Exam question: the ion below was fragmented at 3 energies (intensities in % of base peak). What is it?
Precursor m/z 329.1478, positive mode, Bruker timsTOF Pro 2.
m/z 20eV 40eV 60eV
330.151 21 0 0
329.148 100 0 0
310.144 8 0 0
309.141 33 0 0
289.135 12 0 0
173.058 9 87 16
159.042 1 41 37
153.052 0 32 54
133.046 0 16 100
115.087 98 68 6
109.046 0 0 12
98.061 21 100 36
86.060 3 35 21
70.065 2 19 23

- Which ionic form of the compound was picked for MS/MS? [M+H]+
- Base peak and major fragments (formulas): 309.141 C16H19F2N2O2+, 289.135 C16H18FN2O2+, 173.058 C9H8F3+, 159.042 C8H6F3+, 115.087 C5H11N2O+, 98.061 C5H8NO+, 86.060 C4H8NO+, 70.065 C4H8N+
- What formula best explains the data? C16H19F3N2O2
- SMILES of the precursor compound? CC(CC(=O)N1CCC(C(N)=O)C1)c1ccc(C(F)(F)F)cc1
